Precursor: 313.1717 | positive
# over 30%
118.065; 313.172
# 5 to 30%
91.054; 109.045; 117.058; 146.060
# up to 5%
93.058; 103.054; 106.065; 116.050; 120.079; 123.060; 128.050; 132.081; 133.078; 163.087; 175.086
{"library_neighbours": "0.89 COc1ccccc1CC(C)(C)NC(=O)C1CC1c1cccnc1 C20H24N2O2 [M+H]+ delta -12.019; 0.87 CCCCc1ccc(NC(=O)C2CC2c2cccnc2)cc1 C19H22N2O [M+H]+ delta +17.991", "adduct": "[M+H]+", "formula": "C19H21FN2O", "precursor_ion": "C19H22FN2O+", "fragments": "163.087 C9H11N2O+; 146.060 C9H8NO+; 120.079 C8H10N+; 118.065 C8H8N+; 117.058 C8H7N+; 109.045 C7H6F+; 91.054 C7H7+", "smiles": "CC(C)(CNC(=O)C1CC1c1cccnc1)c1cccc(F)c1", "instrument": "Bruker timsTOF Pro 2", "collision_energy": "20/40/60 eV combined", "ccs": "175.1"}
